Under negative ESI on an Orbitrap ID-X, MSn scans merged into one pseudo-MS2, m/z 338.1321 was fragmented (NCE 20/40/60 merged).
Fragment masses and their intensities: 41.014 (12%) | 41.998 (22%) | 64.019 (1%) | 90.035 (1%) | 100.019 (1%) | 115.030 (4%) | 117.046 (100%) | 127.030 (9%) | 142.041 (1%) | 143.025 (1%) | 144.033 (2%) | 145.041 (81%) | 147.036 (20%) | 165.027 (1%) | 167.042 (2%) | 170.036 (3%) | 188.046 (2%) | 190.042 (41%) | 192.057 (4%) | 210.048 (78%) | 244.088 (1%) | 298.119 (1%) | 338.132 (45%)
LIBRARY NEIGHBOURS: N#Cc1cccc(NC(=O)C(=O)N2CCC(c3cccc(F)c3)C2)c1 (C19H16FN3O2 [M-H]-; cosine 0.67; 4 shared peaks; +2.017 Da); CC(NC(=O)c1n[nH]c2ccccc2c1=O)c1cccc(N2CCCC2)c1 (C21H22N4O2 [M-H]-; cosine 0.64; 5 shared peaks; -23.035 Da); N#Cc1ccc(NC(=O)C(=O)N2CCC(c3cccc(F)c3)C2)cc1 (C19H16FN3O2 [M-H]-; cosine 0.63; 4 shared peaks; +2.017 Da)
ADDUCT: [M-H]-
FORMULA: C16H19F2N3O3
DIAGNOSTIC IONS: 41.998 = cyanate
SMILES: O=C(NC1(CCO)CCOCC1)c1cccc2[nH]c(C(F)F)nc12
